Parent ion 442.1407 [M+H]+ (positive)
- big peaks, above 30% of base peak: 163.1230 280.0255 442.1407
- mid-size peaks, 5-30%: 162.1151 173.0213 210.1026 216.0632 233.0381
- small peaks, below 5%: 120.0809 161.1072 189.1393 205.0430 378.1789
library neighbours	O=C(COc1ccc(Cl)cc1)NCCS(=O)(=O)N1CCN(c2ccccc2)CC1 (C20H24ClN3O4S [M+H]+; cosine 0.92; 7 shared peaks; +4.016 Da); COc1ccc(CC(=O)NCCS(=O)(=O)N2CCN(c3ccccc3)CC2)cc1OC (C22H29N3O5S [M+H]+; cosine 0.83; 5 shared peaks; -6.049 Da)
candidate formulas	C20H22F3N3O3S (+0.1 ppm), C25H25ClFNOS (+1.1 ppm), C13H26ClF2N3O9 (+1.9 ppm), C17H20F5N3O5 (+2.5 ppm), C15H25F2N5O4S2 (+4.1 ppm); 120 CHNOPSFCl formulas within 5 ppm
formula	C20H22F3N3O3S
fragments	280.0255 C10H9F3NO3S+, 216.0632 C10H9F3NO+, 163.1230 C10H15N2+
smiles	O=C(NCCS(=O)(=O)N1CCN(c2ccccc2)CC1)c1ccccc1C(F)(F)F
instrument	Orbitrap ID-X
collision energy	20% (normalized)
